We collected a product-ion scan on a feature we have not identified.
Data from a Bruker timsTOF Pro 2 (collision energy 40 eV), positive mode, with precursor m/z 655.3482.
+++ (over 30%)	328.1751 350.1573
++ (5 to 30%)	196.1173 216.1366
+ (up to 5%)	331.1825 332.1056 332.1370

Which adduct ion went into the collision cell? [2M+H]+
Provide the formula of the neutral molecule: C17H21N5O2
Structure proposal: Cc1ccccc1CC(=O)N1CCCC(n2cnc(C(N)=O)n2)C1
Identity: 1-{1-[2-(2-methylphenyl)acetyl]piperidin-3-yl}-1H-1,2,4-triazole-3-carboxamide
